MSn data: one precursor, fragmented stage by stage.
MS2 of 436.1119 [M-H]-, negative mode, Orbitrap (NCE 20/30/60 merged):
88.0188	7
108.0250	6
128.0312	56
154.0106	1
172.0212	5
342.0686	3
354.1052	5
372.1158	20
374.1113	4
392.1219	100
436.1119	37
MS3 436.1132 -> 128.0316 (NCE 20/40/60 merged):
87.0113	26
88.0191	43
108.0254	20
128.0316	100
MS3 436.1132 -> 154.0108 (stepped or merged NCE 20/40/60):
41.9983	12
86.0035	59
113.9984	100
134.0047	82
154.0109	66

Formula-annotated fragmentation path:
C22H21ClF2NO4- -(C16H17ClO4)-> C6H4F2N-
C22H21ClF2NO4- -(C15H19ClO3)-> C7H2F2NO-
Give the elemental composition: C22H22ClF2NO4. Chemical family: Benzenoids > Benzene and substituted derivatives > Anilides. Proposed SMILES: CC1(C)CCC(C)(C)c2c1cc(C(=O)Nc1cc(F)c(C(=O)O)c(F)c1)c(O)c2Cl.
